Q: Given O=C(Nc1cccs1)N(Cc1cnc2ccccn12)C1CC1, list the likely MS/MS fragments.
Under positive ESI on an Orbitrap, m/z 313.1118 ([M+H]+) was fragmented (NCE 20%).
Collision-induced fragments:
above 30% of base peak: 313.1118
5-30%: 188.1182
below 5%: 70.0649; 119.0603; 131.0603
